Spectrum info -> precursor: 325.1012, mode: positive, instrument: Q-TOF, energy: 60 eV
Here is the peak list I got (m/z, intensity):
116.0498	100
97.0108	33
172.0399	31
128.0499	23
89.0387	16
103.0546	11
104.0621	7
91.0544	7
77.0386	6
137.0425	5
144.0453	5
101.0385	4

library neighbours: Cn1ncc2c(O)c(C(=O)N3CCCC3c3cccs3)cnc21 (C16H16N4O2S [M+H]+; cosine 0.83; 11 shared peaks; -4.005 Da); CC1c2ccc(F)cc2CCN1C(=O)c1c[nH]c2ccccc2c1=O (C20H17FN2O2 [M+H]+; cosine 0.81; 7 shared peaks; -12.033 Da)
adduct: [M+H]+
neutral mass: 324.0932
candidate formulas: C18H16N2O2S (+2.1 ppm), C11H19ClFN4O2P (+6.5 ppm), C14H22ClFO3S (-7.1 ppm); 74 CHNOPSFCl formulas within 10 ppm
formula: C18H16N2O2S
fragments: 172.0399 C10H6NO2+, 144.0453 C9H6NO+, 137.0425 C8H9S+, 128.0499 C9H6N+, 116.0498 C8H6N+, 97.0108 C5H5S+, 77.0386 C6H5+
groups: amide, benzene ring, pyridine, pyrrolidine, thiophene
smiles: O=C(c1cc2ccccc2[nH]c1=O)N1CCCC1c1ccsc1
